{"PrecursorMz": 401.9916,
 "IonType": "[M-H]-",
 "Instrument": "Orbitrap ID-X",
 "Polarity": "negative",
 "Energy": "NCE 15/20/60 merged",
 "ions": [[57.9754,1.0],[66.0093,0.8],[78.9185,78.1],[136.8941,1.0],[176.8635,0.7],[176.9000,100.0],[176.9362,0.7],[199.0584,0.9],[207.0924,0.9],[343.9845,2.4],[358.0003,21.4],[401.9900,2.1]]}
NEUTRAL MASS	402.9990
FORMULA	C17H14BrN3O2S
CLASS	Azoles / Triazoles
SMILES	O=C(O)CSc1nnc(Br)n1-c1ccc(C2CC2)c2ccccc12
NAME	Lesinurad
